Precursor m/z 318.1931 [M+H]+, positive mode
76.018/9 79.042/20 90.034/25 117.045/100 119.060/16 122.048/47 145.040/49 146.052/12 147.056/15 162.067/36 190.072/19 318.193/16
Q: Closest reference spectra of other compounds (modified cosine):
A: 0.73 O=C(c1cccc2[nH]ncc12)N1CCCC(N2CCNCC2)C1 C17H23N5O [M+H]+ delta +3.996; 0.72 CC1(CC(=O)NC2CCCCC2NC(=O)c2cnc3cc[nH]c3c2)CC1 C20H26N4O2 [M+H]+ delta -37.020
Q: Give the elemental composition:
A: C16H23N5O2
Q: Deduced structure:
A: CC(C)(C)CCC(CO)NC(=O)c1cncc(-n2ccnn2)c1
Q: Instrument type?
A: Bruker timsTOF Pro 2
Q: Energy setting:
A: 40 eV
Q: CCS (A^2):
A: 183.5
